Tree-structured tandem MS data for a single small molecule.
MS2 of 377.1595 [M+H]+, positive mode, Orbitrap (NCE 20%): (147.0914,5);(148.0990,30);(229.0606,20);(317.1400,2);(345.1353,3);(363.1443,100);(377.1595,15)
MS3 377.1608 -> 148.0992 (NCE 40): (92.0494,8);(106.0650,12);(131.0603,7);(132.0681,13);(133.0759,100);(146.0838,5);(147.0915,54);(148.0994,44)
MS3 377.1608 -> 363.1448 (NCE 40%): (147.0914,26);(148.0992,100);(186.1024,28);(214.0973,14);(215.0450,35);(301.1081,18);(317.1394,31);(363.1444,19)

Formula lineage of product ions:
C21H21N4O3+ -(C12H9N2O3)-> C9H12N2+
C21H21N4O3+ -(CH2)-> C20H19N4O3+
FORMULA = C21H20N4O3
SMILES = COC(=O)c1cc(C(=O)N2CCN(C)c3ccccc32)n(-c2ccccc2)n1
